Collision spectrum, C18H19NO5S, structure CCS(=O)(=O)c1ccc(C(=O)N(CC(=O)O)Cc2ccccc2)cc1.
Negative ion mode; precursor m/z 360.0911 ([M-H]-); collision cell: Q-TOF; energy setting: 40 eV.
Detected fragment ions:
strong (>30%): 139.9939 169.0330
medium (5-30%): 93.0023 154.0093
weak (<5%): 148.0399 183.0486
